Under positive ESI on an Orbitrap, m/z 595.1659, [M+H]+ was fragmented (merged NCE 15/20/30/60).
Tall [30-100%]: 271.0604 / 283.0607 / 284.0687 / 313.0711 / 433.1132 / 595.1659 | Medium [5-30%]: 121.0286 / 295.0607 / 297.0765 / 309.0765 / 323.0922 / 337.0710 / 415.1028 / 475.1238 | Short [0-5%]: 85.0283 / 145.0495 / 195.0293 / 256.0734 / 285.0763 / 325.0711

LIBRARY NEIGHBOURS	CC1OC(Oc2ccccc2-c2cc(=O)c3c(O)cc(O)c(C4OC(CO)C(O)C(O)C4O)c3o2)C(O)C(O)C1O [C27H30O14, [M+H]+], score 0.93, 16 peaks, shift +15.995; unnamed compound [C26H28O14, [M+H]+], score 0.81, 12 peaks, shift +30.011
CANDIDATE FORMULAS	C27H30O15 (+0.3 ppm), C24H36ClN2O9PS (+3.1 ppm), C22H37Cl2F5O6S (-3.7 ppm); 446 CHNOPSFCl formulas within 5 ppm
FORMULA	C27H30O15
CLASS	Flavonoids / Flavonoid glycosides
NP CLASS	Shikimates and Phenylpropanoids / Flavonoids / Flavones
SMILES	O=c1cc(-c2ccc(O)cc2)oc2c(C3OC(CO)C(O)C(O)C3OC3OC(CO)C(O)C(O)C3O)c(O)cc(O)c12
REPORTED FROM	Cannabis sativa, Trollius ledebouri, Adonis aleppica
